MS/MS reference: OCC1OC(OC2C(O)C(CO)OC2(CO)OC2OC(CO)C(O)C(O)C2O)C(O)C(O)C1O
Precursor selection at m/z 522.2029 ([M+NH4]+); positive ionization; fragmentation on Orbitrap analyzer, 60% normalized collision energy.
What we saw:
**>30%** 69.033 [C4H5O+]; 85.028 [C4H5O2+]; 97.028 [C5H5O2+]; 127.039 [C6H7O3+]
**5-30%** 55.018 [C3H3O+]; 57.033 [C3H5O+]; 99.044 [C5H7O2+]; 109.028 [C6H5O2+]
